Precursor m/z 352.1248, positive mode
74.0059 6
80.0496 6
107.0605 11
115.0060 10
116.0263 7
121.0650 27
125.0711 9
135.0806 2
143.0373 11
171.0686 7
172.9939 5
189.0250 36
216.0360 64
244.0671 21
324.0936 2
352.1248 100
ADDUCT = [M+H]+
FORMULA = C17H22ClN3OS
DIAGNOSTIC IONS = 121.0650 = methoxybenzyl
SMILES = CCN(CC)c1nc(SC)nc(Cl)c1Cc1ccc(OC)cc1
INSTRUMENT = Orbitrap ID-X
COLLISION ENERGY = merged NCE 20/45/60
